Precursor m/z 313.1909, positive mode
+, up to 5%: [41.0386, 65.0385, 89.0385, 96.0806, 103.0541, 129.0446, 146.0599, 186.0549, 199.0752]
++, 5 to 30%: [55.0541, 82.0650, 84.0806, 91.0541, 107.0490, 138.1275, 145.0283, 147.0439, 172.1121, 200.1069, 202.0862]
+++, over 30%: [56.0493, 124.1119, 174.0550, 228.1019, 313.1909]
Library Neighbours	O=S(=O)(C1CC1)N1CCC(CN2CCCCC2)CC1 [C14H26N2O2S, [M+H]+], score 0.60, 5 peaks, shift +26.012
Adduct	[M+H]+
Formula	C19H24N2O2
Neutral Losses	C5H11N (piperidine) to 228.1019
Diagnostic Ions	84.0806 = tetrahydropyridinium (piperidine type)
Rdbe	9
Name	4-(1',4-bipiperidin-1-yl)-2H-chromen-2-one
Smiles	O=c1cc(N2CCC(N3CCCCC3)CC2)c2ccccc2o1
Instrument	Orbitrap ID-X, MSn scans merged into one pseudo-MS2
Collision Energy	stepped or merged NCE 20/30/40/60
